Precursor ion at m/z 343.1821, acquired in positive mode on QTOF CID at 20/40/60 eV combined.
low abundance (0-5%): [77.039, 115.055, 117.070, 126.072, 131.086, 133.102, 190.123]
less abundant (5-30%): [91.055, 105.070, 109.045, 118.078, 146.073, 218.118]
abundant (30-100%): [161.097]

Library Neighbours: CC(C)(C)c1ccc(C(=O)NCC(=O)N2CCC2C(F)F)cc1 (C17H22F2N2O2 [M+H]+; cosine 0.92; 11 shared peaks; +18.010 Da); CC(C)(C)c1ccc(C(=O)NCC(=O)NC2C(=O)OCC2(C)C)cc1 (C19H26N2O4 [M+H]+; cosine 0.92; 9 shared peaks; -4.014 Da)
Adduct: [M+H]+
Formula: C20H23FN2O2
Smiles: CC(C)(C)c1ccc(C(=O)NCC(=O)NCc2ccc(F)cc2)cc1
